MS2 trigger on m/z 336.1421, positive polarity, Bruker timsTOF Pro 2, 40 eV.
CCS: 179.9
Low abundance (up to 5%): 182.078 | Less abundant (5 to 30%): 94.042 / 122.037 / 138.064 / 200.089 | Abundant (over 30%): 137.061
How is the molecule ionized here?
[M+H]+
What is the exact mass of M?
335.1333
What's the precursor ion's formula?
C18H20F2NO3+
Molecular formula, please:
C18H19F2NO3
Proposed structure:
COc1cc(CN2CCOC(c3ccc(F)cc3F)C2)ccc1O
Name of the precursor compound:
4-{[2-(2,4-difluorophenyl)morpholin-4-yl]methyl}-2-methoxyphenol
